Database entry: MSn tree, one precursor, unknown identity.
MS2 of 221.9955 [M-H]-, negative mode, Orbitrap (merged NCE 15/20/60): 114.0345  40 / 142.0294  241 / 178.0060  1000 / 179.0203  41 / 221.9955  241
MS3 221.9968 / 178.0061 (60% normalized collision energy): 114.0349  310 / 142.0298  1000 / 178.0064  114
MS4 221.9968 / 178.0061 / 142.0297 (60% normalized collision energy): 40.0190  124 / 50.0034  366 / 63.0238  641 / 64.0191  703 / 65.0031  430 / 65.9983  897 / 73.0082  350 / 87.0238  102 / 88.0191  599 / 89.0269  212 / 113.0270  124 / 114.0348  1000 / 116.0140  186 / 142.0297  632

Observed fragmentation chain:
C10H5ClNO3-, minus CO2 gives C9H5ClNO-, minus ClH gives C9H4NO-
Formula	C10H6ClNO3
Smiles	O=C(O)c1cc(=O)c2ccc(Cl)cc2[nH]1
Name	7-Chlorokynurenic acid
